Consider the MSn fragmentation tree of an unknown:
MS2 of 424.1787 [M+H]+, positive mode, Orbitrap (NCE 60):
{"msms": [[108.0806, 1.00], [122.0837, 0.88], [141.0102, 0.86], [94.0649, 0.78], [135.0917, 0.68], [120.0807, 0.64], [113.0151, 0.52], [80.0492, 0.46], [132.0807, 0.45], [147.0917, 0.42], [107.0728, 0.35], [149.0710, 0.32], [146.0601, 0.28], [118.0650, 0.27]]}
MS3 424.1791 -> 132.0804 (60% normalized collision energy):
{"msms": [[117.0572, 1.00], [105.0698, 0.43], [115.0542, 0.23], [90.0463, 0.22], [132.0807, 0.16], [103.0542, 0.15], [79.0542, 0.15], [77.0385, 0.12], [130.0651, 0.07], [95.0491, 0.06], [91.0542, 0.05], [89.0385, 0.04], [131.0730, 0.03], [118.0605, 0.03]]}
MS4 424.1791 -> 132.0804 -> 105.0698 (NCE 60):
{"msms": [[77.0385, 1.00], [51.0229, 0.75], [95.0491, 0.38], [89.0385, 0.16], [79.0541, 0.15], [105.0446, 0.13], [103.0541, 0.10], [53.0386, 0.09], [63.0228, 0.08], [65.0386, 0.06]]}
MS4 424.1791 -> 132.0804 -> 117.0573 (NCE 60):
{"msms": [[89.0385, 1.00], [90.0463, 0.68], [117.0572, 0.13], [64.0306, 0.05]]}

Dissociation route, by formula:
C24H27ClN3O2+ -(C15H17ClN2O2)-> C9H10N+ -(CHN)-> C8H9+
C24H27ClN3O2+ -(C15H17ClN2O2)-> C9H10N+ -(CH3)-> C8H7N+
FORMULA	C24H26ClN3O2
SMILES	Cn1cccc1C(CNC(=O)COc1ccc(Cl)cc1)N1CCc2ccccc2C1
